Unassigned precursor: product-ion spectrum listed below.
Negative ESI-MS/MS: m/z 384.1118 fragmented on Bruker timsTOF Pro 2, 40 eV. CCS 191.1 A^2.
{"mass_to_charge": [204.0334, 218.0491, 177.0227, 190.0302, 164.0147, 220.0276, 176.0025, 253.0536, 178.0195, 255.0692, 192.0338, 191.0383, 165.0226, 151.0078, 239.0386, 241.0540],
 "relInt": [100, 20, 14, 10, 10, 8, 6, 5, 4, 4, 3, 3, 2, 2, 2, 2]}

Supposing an [M-H]- ion, M works out to 384.1118 + 1.0073 = 385.1191 Da.
121 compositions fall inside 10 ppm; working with C20H20ClN3O3 (-0.6 ppm; RDBE 12).
So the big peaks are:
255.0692 C15H12ClN2-, loss of C5H7NO3
253.0536 C15H10ClN2-, loss of C5H9NO3
220.0276 C10H7ClN3O-, loss of C10H12O2
218.0491 C11H9ClN3-, loss of C9H10O3
204.0334 C10H7ClN3-, loss of C10H12O3
192.0338 C9H7ClN3-, loss of C11H12O3
178.0195 C8H5ClN3-, loss of C12H14O3
177.0227 C9H6ClN2-, loss of C11H13NO3
176.0025 C8H3ClN3-, loss of C12H16O3
Substructures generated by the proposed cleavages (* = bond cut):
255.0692 *Cc1nc2cc(Cl)ccc2n1Cc1ccccc1
253.0536 *Cc1nc2cc(Cl)ccc2n1Cc1ccccc1
177.0227 *Cc1nc2cc(Cl)ccc2n1C*
The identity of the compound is O=C(O)C1COCCN1Cc1nc2cc(Cl)ccc2n1Cc1ccccc1, formula C20H20ClN3O3.
Mirror-image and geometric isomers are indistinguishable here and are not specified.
